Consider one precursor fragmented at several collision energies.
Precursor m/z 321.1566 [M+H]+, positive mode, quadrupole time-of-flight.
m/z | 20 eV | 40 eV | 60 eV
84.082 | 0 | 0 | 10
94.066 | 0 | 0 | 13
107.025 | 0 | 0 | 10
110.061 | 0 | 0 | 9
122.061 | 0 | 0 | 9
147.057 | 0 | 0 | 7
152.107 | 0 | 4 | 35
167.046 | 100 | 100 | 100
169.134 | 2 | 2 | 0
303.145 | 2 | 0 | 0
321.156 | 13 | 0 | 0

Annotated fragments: 167.046 C7H7N2O3+, 94.066 C6H8N+
Suggest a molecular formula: C15H20N4O4
Structure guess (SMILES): COc1ncnc(OC)c1C(=O)NCC1CC(=O)N(C2CC2)C1
